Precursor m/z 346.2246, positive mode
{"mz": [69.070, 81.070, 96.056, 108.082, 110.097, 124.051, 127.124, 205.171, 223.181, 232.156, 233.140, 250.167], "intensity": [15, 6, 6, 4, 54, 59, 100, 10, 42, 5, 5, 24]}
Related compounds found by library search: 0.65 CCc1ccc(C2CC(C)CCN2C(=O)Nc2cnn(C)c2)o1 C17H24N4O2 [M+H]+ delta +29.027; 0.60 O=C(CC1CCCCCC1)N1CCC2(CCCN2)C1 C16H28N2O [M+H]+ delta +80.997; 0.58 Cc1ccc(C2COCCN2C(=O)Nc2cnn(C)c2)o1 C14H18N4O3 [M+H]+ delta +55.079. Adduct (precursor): [M+H]+. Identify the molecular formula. C18H27N5O2. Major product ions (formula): 127.124 C7H15N2+; 124.051 C5H6N3O+; 110.097 C7H12N+. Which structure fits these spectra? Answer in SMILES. Cc1n[nH]c(CC(=O)N2CC3CCC(NC(=O)C4CCCC4)C3C2)n1. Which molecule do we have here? N-{2-[2-(3-methyl-1H-1,2,4-triazol-5-yl)acetyl]-octahydrocyclopenta[c]pyrrol-4-yl}cyclopentanecarboxamide. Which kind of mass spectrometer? Bruker timsTOF Pro 2. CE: 40 eV. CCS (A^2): 182.1.
